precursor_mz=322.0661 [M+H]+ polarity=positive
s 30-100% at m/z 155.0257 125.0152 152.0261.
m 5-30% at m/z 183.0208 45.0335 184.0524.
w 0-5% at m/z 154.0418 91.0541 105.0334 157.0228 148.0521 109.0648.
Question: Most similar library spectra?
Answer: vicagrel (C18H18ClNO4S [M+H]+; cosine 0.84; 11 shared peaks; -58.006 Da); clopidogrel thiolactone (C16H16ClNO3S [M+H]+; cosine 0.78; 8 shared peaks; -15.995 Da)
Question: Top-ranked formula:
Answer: C16H16ClNO2S
Question: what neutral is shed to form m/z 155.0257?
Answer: C8H9NOS
Question: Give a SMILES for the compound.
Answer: COC(=O)C(c1ccccc1Cl)N1CCc2ccsc2C1
Question: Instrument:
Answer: Orbitrap ID-X
Question: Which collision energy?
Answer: 60% (normalized)
